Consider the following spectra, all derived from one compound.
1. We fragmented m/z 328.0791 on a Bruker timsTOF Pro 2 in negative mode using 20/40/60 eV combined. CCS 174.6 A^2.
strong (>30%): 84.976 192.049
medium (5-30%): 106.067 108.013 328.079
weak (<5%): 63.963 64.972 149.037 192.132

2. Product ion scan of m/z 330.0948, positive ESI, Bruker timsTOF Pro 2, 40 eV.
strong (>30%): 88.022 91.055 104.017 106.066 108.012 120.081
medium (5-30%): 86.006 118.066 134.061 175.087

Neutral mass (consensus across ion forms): 329.0864 from 328.0791 as [M-H]-, 329.0875 from 330.0948 as [M+H]+
Formula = C13H19N3O3S2
Fragments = from the [M-H]- precursor, 192.049 C10H10NOS-; 108.013 C2H6NO2S-; 106.067 C7H8N-; 84.976 C3HOS-
Name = 3-(dimethylsulfamoyl)-N-(3-methylphenyl)-1,3-thiazolidine-4-carboxamide
Smiles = Cc1cccc(NC(=O)C2CSCN2S(=O)(=O)N(C)C)c1
